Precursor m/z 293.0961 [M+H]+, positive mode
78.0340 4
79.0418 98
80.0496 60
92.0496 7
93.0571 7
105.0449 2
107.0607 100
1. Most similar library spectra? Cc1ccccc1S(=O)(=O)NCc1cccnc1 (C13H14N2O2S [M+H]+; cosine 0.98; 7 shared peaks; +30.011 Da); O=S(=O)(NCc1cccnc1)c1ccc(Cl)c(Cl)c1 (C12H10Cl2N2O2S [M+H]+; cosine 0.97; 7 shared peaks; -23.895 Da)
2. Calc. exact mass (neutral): 292.0882
3. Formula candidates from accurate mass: C14H16N2O3S (+2.3 ppm), C17H12F4 (+4.5 ppm), C7H19ClFN4O3P (+7.2 ppm), C13H19Cl2FN2 (-7.2 ppm); 46 CHNOPSFCl formulas within 10 ppm
4. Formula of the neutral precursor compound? C14H16N2O3S
5. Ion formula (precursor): C14H17N2O3S+
6. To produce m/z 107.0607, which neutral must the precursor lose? C8H10O3S
7. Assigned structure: CCOc1ccc(S(=O)(=O)NCc2cccnc2)cc1
8. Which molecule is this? 4-ethoxy-N-[(pyridin-3-yl)methyl]benzene-1-sulfonamide
9. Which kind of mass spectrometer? Bruker timsTOF Pro 2
10. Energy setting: 60 eV
11. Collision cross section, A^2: 173.4
